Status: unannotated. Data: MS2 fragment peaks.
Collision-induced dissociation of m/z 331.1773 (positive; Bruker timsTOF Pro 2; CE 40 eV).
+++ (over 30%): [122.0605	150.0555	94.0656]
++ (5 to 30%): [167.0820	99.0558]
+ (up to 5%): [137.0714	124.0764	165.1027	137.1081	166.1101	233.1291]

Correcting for [M+H]+, the parent compound comes out at 331.1773 - 1.0073 = 330.1700 Da.
Candidates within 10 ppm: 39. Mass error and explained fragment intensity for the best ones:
C10H22N10OS +0.4 ppm, 100%
C14H23FN4O4 -0.9 ppm, 100%
C17H22N4O3 +2.5 ppm, 100%
Candidate C17H22N4O3 preferred (+2.5 ppm, RDBE 9); candidates such as C10H22N10OS achieve the same coverage only with more heteroatom kinds.
What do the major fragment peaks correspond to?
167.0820 C8H11N2O2+, loss of C9H12N2O
150.0555 C8H8NO2+, loss of C9H15N3O
137.0714 C7H9N2O+, loss of C10H14N2O2
124.0764 C7H10NO+, loss of C10H13N3O2
122.0605 C7H8NO+, loss of C10H15N3O2
99.0558 C4H7N2O+, loss of C13H16N2O2
94.0656 C6H8N+, loss of C11H15N3O3
These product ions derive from Cc1nc(C2CC2)oc1C(=O)NC1CCCC1Oc1cnn(C)c1, molecular formula C17H22N4O3.
